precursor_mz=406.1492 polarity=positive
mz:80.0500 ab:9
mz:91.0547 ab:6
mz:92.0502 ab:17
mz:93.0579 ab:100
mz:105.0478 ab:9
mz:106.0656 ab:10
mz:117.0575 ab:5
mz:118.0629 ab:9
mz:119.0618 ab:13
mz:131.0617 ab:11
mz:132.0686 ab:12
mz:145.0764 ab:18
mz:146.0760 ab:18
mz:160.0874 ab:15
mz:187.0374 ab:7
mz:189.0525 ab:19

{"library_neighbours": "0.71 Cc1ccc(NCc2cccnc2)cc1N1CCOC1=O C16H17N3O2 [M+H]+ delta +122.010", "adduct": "[M+H]+", "candidate_formulas": "C19H18F3N5O2 (+1.6 ppm), C16H25ClFN5O2S (+4.4 ppm), C21H19N5O4 (-4.4 ppm), C11H28N5O7PS (-6.9 ppm), C17H26ClFN3O3P (+8.6 ppm); 131 CHNOPSFCl formulas within 10 ppm", "formula": "C19H18F3N5O2", "fragments": "189.0525 C9H8F3O+; 106.0656 C7H8N+; 80.0500 C5H6N+", "groups": "amide; benzene ring; pyridine; trifluoromethyl", "smiles": "Cc1c(C(=O)NCc2cccc(OCC(F)(F)F)c2)nnn1Cc1ccncc1", "instrument": "Bruker timsTOF Pro 2", "collision_energy": "60 eV", "ccs": "194.3"}
